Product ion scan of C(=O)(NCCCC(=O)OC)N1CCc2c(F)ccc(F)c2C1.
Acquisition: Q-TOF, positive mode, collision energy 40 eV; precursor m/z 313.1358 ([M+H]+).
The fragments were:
**TALL (> 30 %)** 153.0516 / 178.0469 / 196.0576
**MEDIUM (5–30 %)** 133.0453 / 170.0783 / 127.0361 / 176.0507 / 148.0563 / 151.0360 / 169.0464
**SHORT (≤ 5 %)** 112.0397 / 181.0343 / 100.0761 / 168.0626 / 141.0512
